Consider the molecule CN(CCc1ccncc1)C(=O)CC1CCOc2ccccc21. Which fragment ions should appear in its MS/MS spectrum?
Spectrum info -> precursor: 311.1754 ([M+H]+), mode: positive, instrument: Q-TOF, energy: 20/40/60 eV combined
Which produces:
- large (above 30% of base peak): 106.066 [C7H8N+]
- medium (5-30%): 133.066 [C9H9O+], 206.119 [C12H16NO2+]
- small (below 5%): 77.040 [C6H5+], 78.036 [C5H4N+], 105.071 [C8H9+], 311.176 [C19H23N2O2+]
